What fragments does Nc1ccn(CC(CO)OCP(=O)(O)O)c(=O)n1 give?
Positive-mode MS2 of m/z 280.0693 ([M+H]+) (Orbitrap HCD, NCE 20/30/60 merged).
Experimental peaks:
intense: 112.0504 [C4H6N3O+]; 168.0767 [C7H10N3O2+]; 262.0584 [C8H13N3O5P+]; 280.0693 [C8H15N3O6P+]. moderate: 57.0334 [C3H5O+]; 64.9785 [H2O2P+]; 69.0445 [C3H5N2+]; 81.0446 [C4H5N2+]; 95.0238 [C4H3N2O+]; 112.9996 [CH6O4P+]; 124.0504 [C5H6N3O+]; 150.0660 [C7H8N3O+]; 151.0153 [C4H8O4P+]; 168.0421; 214.0375 [C7H9N3O3P+]; 244.0479 [C8H11N3O4P+].
